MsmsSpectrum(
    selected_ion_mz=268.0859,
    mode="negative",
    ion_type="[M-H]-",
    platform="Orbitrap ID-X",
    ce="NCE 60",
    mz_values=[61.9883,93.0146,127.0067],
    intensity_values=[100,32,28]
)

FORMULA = C12H16ClN3O2
SMILES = CC(C(=O)O)N1CCN(c2ccc(Cl)cn2)CC1
